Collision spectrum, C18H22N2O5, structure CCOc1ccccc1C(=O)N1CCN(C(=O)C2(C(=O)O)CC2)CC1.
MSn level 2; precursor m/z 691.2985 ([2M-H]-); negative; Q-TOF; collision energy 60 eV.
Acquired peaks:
S > 30 %: 110.0613, 273.1245. M 5–30 %: 162.0559, 190.0876, 301.1555. W ≤ 5 %: 83.0506.
Collision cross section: 251.5
